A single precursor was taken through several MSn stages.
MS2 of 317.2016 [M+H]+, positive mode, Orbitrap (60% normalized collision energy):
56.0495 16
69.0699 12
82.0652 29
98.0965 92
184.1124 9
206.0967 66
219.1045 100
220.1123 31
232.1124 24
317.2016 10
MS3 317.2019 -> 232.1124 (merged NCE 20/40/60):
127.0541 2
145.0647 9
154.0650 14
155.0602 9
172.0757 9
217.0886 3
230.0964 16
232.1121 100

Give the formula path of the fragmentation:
C22H25N2+ -(C5H11N)-> C17H14N+
Q: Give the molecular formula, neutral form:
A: C22H24N2
Q: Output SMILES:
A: c1ccc(-c2cc(CCC3CCNCC3)c3ccccc3n2)cc1
Q: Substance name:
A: Pipequaline
